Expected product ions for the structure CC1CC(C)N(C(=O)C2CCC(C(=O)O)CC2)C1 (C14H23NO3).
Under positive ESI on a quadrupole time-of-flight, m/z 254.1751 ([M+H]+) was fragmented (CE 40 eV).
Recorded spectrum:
79.0538 15 "C6H7+"; 81.0697 100 "C6H9+"; 83.0848 10 "C6H11+"; 98.0975 3 "C6H12N+"; 100.1122 13 "C6H14N+"; 107.0508 5 "C7H7O+"; 109.0649 22 "C7H9O+"; 110.0954 4 "C7H12N+"; 126.0918 3 "C7H12NO+"; 127.0745 5 "C7H11O2+"; 138.0925 6 "C8H12NO+"; 254.1762 14 "C14H24NO3+"
